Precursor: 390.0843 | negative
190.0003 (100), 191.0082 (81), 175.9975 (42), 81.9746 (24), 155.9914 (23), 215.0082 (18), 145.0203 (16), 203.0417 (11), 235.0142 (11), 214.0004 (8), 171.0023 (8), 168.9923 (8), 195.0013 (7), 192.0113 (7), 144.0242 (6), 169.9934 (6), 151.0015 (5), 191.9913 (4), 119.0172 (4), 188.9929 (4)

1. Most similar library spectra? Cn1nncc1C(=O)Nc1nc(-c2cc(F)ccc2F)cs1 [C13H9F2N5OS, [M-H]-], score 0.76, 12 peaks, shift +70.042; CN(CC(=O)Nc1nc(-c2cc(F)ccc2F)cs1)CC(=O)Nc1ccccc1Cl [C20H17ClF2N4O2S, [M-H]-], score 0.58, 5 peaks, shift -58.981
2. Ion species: [M-H]-
3. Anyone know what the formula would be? C17H15F2N5O2S
4. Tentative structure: CC1(Cn2cc(C(=O)Nc3nc(-c4cc(F)ccc4F)cs3)nn2)COC1
5. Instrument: Bruker timsTOF Pro 2
6. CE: 60 eV
7. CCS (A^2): 199.2
